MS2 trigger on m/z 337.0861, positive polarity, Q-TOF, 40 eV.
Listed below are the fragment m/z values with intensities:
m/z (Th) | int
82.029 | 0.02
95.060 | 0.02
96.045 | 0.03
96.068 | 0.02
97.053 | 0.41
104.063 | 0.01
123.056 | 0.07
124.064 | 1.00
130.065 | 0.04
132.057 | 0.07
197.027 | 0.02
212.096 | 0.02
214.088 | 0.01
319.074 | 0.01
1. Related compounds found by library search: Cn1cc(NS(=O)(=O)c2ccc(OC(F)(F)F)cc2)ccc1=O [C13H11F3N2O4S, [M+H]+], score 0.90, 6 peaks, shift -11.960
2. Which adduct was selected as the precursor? [M+H]+
3. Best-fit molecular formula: C15H16N2O5S
4. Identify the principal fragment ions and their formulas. 132.057 C9H8O+; 124.064 C6H8N2O+; 123.056 C6H7N2O+; 96.045 C5H6NO+
5. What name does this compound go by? 2,4-dimethyl-5-[(1-methyl-6-oxo-1,6-dihydropyridin-3-yl)sulfamoyl]benzoic acid
6. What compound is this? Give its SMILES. Cc1cc(C)c(S(=O)(=O)Nc2ccc(=O)n(C)c2)cc1C(=O)O
